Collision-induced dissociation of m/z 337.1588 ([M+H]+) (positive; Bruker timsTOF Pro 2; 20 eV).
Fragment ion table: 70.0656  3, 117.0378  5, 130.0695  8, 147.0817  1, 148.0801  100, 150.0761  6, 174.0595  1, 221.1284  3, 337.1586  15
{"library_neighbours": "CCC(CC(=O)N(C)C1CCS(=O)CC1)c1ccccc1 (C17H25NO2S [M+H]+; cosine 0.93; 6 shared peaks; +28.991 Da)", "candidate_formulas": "C17H24N2O3S (+2.3 ppm), C15H26F2N2S2 (+2.9 ppm), C20H20F4 (+4.2 ppm); 51 CHNOPSFCl formulas within 10 ppm", "formula": "C17H24N2O3S", "fragments": "148.0801 C6H14NOS+, 130.0695 C6H12NS+, 117.0378 C5H9OS+", "groups": "urea; benzene ring", "smiles": "CN(C(=O)NCC1CCOc2ccccc21)C1CCS(=O)CC1"}
